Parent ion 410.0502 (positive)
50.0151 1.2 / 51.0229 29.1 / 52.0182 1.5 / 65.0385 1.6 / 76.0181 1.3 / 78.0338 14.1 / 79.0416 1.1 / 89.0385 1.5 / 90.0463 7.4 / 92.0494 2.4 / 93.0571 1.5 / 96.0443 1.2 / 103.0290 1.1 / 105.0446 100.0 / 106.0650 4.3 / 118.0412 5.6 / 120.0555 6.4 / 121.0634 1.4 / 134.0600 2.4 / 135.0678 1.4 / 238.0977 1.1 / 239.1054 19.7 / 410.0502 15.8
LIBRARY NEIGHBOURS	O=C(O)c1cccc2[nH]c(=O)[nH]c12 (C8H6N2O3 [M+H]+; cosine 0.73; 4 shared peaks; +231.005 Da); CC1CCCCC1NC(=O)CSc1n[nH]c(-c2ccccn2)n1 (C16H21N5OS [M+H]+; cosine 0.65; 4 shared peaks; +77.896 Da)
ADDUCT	[M+H]+
FORMULA	C20H16BrN3O2
PRECURSOR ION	C20H17BrN3O2+
SMILES	O=C(NN=Cc1ccncc1)c1ccc(COc2ccccc2Br)cc1
INSTRUMENT	Orbitrap ID-X, MSn scans merged into one pseudo-MS2
COLLISION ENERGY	stepped or merged NCE 20/30/40/60
